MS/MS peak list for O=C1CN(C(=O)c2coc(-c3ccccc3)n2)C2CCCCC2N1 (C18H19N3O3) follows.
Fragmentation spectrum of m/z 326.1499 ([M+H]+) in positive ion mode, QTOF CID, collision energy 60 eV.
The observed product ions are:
Ion m/z | 116.0499 | 89.0392 | 144.0451 | 172.0401 | 79.0540 | 81.0714 | 98.0966 | 77.0370
RA | 1.00 | 0.35 | 0.18 | 0.06 | 0.02 | 0.02 | 0.02 | 0.02
ann | C8H6N+ | - | C9H6NO+ | C10H6NO2+ | C6H7+ | C6H9+ | C6H12N+ | C6H5+
CCS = 180.2
